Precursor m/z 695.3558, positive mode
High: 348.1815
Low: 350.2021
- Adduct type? [2M+H]+
- How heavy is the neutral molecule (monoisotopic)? 347.1733
- Assigned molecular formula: C19H25NO5
- Instrument: Bruker timsTOF Pro 2
- Collision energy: 20 eV
- CCS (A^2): 248.7
